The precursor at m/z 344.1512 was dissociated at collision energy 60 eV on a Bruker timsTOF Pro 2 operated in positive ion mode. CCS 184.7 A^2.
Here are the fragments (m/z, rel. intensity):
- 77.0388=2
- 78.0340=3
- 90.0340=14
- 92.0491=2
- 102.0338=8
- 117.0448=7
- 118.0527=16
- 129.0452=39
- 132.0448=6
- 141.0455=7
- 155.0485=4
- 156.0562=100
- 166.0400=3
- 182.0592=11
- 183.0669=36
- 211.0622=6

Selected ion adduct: [M+H]+. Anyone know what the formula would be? C20H17N5O. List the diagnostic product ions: 77.0388 = phenyl. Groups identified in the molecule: amide, nitrile, benzene ring, pyrazole. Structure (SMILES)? N#Cc1cnn(-c2cccc(C(=O)N3CCCc4ccccc43)c2)c1N.
